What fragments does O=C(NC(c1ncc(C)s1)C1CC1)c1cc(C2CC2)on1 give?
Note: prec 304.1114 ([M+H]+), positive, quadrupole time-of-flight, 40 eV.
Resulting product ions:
strong (>30%): 137.0299 [C7H7NS+] 150.0378 [C8H8NS+] 152.0535 [C8H10NS+]
medium (5-30%): 112.0220 [C5H6NS+] 119.0736
weak (<5%): 73.0106 118.0652
CCS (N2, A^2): 173.3
